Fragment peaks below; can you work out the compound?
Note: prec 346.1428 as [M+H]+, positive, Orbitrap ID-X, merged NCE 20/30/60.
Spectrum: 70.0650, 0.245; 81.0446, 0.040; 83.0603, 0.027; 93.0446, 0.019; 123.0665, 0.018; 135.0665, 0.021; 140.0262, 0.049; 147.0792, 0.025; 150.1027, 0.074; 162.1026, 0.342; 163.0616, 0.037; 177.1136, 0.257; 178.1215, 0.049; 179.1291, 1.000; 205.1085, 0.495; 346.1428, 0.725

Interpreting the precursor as [M+H]+ gives M = 346.1428 - 1.0073, i.e. 345.1355 Da.
Searched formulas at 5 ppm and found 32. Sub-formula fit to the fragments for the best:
C16H20N5O2P +0.2 ppm, 100%
C17H20ClN5O -0.3 ppm, 100%
C12H17F2N7O3 -1.7 ppm, 100%
C15H16FN7O2 +1.7 ppm, 100%
C18H15N7O +5.0 ppm, 100%
Product-ion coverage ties C17H20ClN5O with C18H15N7O; formula assigned as C17H20ClN5O (-0.3 ppm, RDBE 10).
Explained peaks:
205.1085 C10H13N4O+, loss of C7H8ClN
179.1291 C9H15N4+, loss of C8H6ClNO
177.1136 C9H13N4+, loss of C8H8ClNO
162.1026 C9H12N3+, loss of C8H9ClN2O
70.0650 C4H8N+, loss of C13H13ClN4O; pyrrolinium (proline/pyrrolidine immonium)
Correct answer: Cc1ccc(NC(=O)NCc2ccnc(N3CCCC3)n2)c(Cl)c1 with formula C17H20ClN5O
